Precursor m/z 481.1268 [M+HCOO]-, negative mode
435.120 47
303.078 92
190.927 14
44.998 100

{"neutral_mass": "436.1289", "formula": "C22H25ClO7", "fragments": "435.120 C22H24ClO7-, 303.078 C17H16ClO3-", "neutral_losses": "CH2O2 (formic acid from the adduct) to 435.120", "class": "Diphenylmethanes", "groups": "alcohol, benzene ring, aryl chloride", "smiles": "c1cc(OCC)ccc1Cc1cc(C23OCC(CO)(O2)C(O)C(O)C3O)ccc1Cl", "name": "Ertugliflozin", "instrument": "Orbitrap ID-X", "collision_energy": "NCE 20"}
